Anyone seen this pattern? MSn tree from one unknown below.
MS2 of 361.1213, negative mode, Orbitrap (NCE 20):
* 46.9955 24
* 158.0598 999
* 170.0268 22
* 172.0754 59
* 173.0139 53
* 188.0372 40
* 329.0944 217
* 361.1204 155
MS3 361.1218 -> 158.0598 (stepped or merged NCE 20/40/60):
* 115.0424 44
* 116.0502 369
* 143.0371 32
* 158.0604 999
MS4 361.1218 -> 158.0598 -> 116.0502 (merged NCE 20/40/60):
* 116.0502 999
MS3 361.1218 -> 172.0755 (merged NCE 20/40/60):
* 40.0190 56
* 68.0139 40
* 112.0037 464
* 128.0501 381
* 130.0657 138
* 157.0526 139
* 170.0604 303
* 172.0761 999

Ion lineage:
C18H21N2O4S- -(C7H11NO3S)-> C11H10NO-
Adduct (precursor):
[M-H]-
What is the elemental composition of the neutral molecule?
C18H22N2O4S
Into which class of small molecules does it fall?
Carboxylic acids and derivatives / Amino acids, peptides, and analogues
What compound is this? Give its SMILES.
COC(=O)C(CCSC)NC(=O)Cn1cc(C(C)=O)c2ccccc21
